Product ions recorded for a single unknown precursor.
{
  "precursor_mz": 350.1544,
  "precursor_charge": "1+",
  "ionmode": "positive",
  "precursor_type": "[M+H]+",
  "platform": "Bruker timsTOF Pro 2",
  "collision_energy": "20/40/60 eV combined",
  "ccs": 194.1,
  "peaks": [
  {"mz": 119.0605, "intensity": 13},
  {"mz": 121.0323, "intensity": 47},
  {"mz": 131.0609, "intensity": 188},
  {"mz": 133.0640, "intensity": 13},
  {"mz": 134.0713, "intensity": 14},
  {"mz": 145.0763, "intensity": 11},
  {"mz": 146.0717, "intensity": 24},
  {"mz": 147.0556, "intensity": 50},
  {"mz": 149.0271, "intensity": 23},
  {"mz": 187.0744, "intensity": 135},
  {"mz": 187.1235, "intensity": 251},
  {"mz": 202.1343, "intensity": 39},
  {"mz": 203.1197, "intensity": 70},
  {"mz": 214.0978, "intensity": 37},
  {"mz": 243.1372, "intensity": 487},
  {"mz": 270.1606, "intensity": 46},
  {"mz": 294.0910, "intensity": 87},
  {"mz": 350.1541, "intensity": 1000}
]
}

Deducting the [M+H]+ adduct from the precursor gives 350.1544 - 1.0073 = 349.1471 Da.
Taking C17H23N3O3S from the 58 candidates at 10 ppm (+3.2 ppm error, RDBE 8).
Assign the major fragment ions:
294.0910 C13H16N3O3S+, loss of C4H8
270.1606 C16H20N3O+, loss of CH4O2S
214.0978 C12H12N3O+, loss of C5H12O2S
202.1343 C12H16N3+, loss of C5H8O3S
147.0556 C8H7N2O+, loss of C9H17NO2S
131.0609 C8H7N2+, loss of C9H17NO3S
121.0323 C4H9O2S+, loss of C13H15N3O
Substructure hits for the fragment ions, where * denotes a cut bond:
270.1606 *CCCc1nc(-c2ccc(N3CCCCC3)cc2)no1
147.0556 *c1ccc(-c2noc(*)n2)cc1
121.0323 *CCCS(C)(=O)=O
The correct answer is 1-{4-[5-(3-methanesulfonylpropyl)-1,2,4-oxadiazol-3-yl]phenyl}piperidine, C17H23N3O3S, SMILES CS(=O)(=O)CCCc1nc(-c2ccc(N3CCCCC3)cc2)no1.
